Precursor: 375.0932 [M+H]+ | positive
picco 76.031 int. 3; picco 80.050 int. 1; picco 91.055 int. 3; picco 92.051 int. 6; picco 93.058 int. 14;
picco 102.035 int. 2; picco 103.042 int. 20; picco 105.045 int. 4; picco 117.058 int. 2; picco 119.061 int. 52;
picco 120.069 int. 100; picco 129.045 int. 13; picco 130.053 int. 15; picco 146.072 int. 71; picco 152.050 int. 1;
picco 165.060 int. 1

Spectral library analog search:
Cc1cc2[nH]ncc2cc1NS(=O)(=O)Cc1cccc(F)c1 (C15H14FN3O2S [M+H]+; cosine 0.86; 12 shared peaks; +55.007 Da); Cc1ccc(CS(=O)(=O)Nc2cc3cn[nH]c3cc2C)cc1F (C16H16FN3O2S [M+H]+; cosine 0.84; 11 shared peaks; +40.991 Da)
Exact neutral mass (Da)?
374.0849
Formula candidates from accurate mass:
C14H22ClF2O5P (-0.6 ppm), C17H15FN4O3S (+2.8 ppm), C16H14F4N2O4 (-8.1 ppm), C17H12F2N4O4 (+8.7 ppm); 157 CHNOPSFCl formulas within 10 ppm
Best-fit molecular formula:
C17H15FN4O3S
Annotate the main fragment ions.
146.072 C8H8N3+; 130.053 C8H6N2+; 129.045 C8H5N2+; 119.061 C7H7N2+
Report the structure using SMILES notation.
Cc1cc2cn[nH]c2cc1NS(=O)(=O)c1cc2c(cc1F)NC(=O)CC2
Instrument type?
Bruker timsTOF Pro 2
CE:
60 eV
